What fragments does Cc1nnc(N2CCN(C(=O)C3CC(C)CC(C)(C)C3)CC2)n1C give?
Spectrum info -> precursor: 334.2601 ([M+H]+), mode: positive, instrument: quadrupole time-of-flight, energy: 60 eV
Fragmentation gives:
69.071 <2>(C5H9+)  70.066 <3>(C4H8N+)  83.061 <2>(C4H7N2+)  83.087 <5>(C6H11+)  96.057 <3>(C4H6N3+)  98.072 <3>(C4H8N3+)  111.068 <3>(C4H7N4+)  113.083 <18>(C4H9N4+)
125.083 <26>(C5H9N4+)  139.099 <72>(C6H11N4+)  152.093 <3>(C6H10N5+)  165.114 <4>(C8H13N4+)  180.125 <5>(C8H14N5+)  182.141 <100>(C8H16N5+)
